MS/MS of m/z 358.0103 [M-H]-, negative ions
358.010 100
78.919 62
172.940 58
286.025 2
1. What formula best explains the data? C14H15BrFNO4
2. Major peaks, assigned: 172.940 C6H3BrF-, 78.919 Br-
3. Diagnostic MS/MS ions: 78.919 = bromide
4. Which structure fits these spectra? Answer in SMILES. O=C(O)CN(C(=O)c1cc(F)ccc1Br)C1CCOCC1
5. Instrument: Bruker timsTOF Pro 2
6. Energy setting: 20 eV
7. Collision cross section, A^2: 170.8
